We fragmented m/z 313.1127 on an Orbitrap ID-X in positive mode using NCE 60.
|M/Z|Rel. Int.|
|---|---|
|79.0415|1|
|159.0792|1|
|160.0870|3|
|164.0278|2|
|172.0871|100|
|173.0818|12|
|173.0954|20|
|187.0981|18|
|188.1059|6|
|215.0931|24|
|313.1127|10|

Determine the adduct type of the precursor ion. [M+H]+
Suggest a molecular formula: C16H16N4OS
Predicted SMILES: c1c(-c2ccncc2)nn(C)c1CNC(=O)Cc1cccs1
